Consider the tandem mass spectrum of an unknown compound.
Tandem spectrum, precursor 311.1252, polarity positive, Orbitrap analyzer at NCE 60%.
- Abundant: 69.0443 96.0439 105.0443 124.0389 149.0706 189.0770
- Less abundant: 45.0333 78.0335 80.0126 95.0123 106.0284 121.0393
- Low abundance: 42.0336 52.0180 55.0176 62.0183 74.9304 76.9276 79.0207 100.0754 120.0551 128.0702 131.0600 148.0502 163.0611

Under [M+H]+, neutral M equals 311.1252 - 1.0073 = 310.1179 Da.
Exam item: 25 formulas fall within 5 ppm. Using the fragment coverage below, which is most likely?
C15H14N6O2 +0.3 ppm, 99%
C15H22N2OS2 +1.8 ppm, 82%
C12H15FN6O3 -3.4 ppm, 99%
C10H14F4N6O +4.5 ppm, 68%
C14H18N2O6 +4.6 ppm, 84%
Parsimony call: C15H14N6O2 (+0.3 ppm, RDBE 12) beats C12H15FN6O3, which covers the fragments equally but needs more heteroatom kinds.
So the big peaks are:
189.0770 C9H9N4O+, loss of C6H6N2O
149.0706 C8H9N2O+, loss of C7H6N4O
121.0393 C6H5N2O+, loss of C9H10N4O
105.0443 C6H5N2+, loss of C9H10N4O2
80.0126 C4H2NO+, loss of C11H13N5O
78.0335 C5H4N+, loss of C10H11N5O2
69.0443 C3H5N2+, loss of C12H10N4O2
Assigned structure O=C(NCCn1nc(-n2cccn2)ccc1=O)c1ccccn1; molecular formula C15H14N6O2.
